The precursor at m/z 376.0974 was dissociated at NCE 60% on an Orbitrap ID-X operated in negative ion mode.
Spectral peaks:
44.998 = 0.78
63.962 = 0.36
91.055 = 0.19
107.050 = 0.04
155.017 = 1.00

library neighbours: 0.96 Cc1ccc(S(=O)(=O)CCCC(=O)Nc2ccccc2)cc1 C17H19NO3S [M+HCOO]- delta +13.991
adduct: [M+HCOO]-
formula: C16H17N3O3S
fragments: 155.017 C7H7O2S-; 91.055 C7H7-; 63.962 O2S-
groups: amide, aniline nitrogen, sulfonamide, benzene ring
smiles: Cc1ccc(S(=O)(=O)N2c3ccccc3NCC2C(N)=O)cc1
name: 1-[(4-methylphenyl)sulfonyl]-1,2,3,4-tetrahydro-2-quinoxalinecarboxamide
